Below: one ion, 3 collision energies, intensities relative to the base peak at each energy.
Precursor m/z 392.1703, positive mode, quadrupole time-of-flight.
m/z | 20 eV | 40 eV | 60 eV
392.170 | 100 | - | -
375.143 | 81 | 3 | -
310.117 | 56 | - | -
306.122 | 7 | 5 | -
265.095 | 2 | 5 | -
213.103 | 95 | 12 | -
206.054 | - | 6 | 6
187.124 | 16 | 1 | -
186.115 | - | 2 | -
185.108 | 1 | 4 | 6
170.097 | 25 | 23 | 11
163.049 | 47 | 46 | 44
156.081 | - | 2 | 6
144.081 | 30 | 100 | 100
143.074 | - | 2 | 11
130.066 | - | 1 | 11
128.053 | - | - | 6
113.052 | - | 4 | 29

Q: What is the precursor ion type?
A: [M+H]+
Q: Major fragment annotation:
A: 375.143 C19H18F3N4O+; 310.117 C15H15F3N3O+; 213.103 C13H13N2O+; 163.049 C6H6F3N2+
Q: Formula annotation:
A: C19H20F3N5O
Q: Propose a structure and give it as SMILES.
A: Cn1cc(C(NC(=O)N2CCCn3c(cc4ccccc43)C2)C(F)(F)F)cn1
